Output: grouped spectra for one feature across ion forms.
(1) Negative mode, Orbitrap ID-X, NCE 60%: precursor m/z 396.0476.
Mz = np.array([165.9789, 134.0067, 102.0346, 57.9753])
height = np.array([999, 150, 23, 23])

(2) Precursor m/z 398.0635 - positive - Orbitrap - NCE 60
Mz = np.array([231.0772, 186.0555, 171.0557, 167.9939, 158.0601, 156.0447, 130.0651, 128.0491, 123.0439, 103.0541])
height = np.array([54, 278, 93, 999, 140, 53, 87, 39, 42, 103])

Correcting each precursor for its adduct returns 397.0549 from 396.0476 as [M-H]-; 397.0562 from 398.0635 as [M+H]+.
Assigned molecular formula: C19H15N3O3S2. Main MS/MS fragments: from the [M-H]- precursor, 165.9789 C7H4NS2-, 134.0067 C7H4NS-. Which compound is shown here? Tyrphostin AG 825. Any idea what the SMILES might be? COc1cc(C=C(C#N)C(N)=O)cc(CSc2nc3ccccc3s2)c1O.
